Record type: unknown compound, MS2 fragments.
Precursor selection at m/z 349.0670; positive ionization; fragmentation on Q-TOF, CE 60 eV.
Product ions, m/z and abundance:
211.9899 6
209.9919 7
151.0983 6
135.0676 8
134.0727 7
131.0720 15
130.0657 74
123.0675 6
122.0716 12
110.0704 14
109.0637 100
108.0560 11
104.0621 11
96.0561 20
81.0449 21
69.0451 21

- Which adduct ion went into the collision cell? [M+H]+
- Assigned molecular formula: C15H17BrN4O
- SMILES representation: Nc1ccnc(CN2CCOC(c3cccc(Br)c3)C2)n1
